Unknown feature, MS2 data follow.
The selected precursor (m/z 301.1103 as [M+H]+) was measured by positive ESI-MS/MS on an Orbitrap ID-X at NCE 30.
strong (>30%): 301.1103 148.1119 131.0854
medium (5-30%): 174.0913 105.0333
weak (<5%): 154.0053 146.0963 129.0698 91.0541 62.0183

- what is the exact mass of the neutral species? 300.1029
- Elemental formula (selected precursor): C17H18ClN2O+
- Fragmentation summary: 174.0913 C11H12NO+, 148.1119 C10H14N+, 146.0963 C10H12N+, 131.0854 C10H11+, 105.0333 C7H5O+, 91.0541 C7H7+
- Annotate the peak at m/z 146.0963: C10H12N+
- Precursor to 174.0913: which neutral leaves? C6H6ClN
- Structurally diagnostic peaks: 91.0541 = benzyl/tropylium
- Determine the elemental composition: C17H17ClN2O
- RDBE: 10
- Which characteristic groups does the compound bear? urea; benzene ring; pyrrolidine; aryl chloride
- Resolved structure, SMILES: O=C(Nc1ccc(Cl)cc1)N1CCC(c2ccccc2)C1
- Compound: N-(4-chlorophenyl)-3-phenylpyrrolidine-1-carboxamide
